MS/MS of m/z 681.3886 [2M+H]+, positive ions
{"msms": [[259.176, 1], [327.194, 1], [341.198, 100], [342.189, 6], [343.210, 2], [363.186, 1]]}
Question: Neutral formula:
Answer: C19H24N4O2
Question: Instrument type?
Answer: Bruker timsTOF Pro 2
Question: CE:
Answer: 20 eV
Question: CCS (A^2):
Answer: 260.4
